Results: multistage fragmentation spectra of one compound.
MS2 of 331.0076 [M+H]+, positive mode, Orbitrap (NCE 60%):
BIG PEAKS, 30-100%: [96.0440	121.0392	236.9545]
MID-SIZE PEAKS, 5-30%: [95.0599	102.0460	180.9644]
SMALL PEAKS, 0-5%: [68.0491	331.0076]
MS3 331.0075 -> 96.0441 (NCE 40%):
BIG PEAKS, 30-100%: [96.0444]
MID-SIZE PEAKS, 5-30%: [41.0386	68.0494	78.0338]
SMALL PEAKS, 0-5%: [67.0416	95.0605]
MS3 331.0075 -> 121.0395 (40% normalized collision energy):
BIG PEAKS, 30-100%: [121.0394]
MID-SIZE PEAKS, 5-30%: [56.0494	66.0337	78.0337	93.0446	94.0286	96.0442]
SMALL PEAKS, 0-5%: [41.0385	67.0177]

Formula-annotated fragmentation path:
C15H12BrN2O2+ -(C9H7BrO)-> C6H5N2O+
Empirical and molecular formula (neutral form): C15H11BrN2O2
Structure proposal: Cc1c(C(=O)Nc2cccnc2)oc2ccc(Br)cc12
